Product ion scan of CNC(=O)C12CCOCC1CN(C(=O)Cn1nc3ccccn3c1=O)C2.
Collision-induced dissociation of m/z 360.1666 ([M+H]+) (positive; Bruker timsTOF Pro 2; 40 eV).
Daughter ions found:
148.051	100	C7H6N3O+
126.092	31	C7H12NO+
238.120	14
78.034	12	C5H4N+
121.040	9
167.119	8	C9H15N2O+
185.130	8	C9H17N2O2+
195.114	6	C10H15N2O2+
